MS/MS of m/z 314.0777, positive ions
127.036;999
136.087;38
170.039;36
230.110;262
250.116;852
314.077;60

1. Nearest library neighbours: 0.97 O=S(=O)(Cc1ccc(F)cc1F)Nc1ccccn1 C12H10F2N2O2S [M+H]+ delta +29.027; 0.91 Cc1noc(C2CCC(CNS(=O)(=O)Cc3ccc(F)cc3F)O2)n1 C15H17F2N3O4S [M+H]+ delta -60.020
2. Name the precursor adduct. [M+H]+
3. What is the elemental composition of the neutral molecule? C13H13F2N3O2S
4. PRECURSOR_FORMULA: C13H14F2N3O2S+
5. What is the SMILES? Cc1cc(C)nc(NS(=O)(=O)Cc2ccc(F)cc2F)n1
6. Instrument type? Bruker timsTOF Pro 2
7. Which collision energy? 20 eV
8. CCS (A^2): 158.2
